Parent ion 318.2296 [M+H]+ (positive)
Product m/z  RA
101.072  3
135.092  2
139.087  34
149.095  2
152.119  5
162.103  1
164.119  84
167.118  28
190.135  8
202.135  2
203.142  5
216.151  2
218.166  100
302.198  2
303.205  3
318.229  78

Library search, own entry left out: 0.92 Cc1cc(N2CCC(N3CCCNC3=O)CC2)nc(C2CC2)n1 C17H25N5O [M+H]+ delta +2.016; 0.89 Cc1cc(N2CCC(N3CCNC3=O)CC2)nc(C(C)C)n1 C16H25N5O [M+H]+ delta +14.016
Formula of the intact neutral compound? C17H27N5O
What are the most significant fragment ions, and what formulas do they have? 303.205 C16H25N5O+; 218.166 C13H20N3+; 190.135 C11H16N3+; 167.118 C9H15N2O+; 164.119 C9H14N3+; 152.119 C8H14N3+; 139.087 C7H11N2O+; 101.072 C4H9N2O+
Compound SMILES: CC(C)(C)c1nccc(N2CCC(N3CCCNC3=O)CC2)n1
Identify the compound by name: 1-[1-(2-tert-butylpyrimidin-4-yl)piperidin-4-yl]-1,3-diazinan-2-one
Which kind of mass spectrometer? Bruker timsTOF Pro 2
Energy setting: 40 eV
Collision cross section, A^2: 181.0
